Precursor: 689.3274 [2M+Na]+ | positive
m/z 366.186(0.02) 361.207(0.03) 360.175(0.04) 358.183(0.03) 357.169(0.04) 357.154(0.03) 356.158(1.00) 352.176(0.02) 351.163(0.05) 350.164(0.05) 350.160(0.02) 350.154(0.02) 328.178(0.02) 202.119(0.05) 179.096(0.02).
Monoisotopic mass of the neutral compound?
333.1689
Which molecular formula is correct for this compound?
C17H23N3O4
Identify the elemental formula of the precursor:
C34H46N6NaO8+
Major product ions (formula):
356.158 C17H23N3NaO4+
Degree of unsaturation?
8
Detected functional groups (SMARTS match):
amide; alcohol; furan; pyrazole
Write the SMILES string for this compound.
C1(c2c(C)nn(C)c2C)OCCC1NC(=O)c1oc(CO)cc1C
Structure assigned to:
5-(hydroxymethyl)-3-methyl-N-[(2R,3S)-2-(1,3,5-trimethyl-1H-pyrazol-4-yl)oxolan-3-yl]furan-2-carboxamide
Instrument:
Bruker timsTOF Pro 2
Collision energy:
40 eV
